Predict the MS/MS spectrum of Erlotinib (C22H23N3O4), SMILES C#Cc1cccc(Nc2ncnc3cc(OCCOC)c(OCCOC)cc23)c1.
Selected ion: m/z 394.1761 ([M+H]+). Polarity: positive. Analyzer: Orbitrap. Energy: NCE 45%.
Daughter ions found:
59.0492 | 7
250.0979 | 7
276.0775 | 5
277.0853 | 4
278.0930 | 100
292.1088 | 3
304.1086 | 8
336.1346 | 13
